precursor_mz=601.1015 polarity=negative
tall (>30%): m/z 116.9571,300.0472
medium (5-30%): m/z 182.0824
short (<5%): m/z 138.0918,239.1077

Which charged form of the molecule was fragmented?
[2M-H]-
What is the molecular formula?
C13H16ClNO3S
Which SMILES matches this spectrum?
O=C(O)CCC1CCCN(C(=O)c2sccc2Cl)C1
Instrument:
Bruker timsTOF Pro 2
Which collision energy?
60 eV
CCS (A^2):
229.3
